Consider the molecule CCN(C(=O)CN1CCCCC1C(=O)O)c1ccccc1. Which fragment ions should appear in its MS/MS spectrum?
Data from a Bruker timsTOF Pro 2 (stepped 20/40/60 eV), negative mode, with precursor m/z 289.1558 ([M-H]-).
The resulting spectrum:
- > 30 %: 120.0823, 140.0719, 168.0667
- 5–30 %: 92.0514, 118.0663, 289.1567
- ≤ 5 %: 124.0756
